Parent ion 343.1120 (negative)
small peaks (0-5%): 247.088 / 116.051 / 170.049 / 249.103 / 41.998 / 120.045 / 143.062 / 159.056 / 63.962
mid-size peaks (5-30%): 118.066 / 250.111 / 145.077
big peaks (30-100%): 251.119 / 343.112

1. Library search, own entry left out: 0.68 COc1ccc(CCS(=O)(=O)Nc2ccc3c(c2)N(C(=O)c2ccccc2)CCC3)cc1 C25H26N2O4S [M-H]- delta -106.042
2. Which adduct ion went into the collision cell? [M-H]-
3. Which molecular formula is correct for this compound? C18H20N2O3S
4. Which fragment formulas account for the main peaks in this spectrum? 251.119 C16H15N2O-; 250.111 C16H14N2O-; 145.077 C9H9N2-; 118.066 C8H8N-; 116.051 C8H6N-
5. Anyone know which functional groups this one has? amide, aniline nitrogen, sulfonamide, benzene ring
6. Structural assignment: CCS(=O)(=O)Nc1ccc2c(c1)CN(C(=O)c1ccccc1)CC2
7. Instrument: Orbitrap ID-X, MSn scans merged into one pseudo-MS2
8. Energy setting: NCE 20/40/45/60 merged
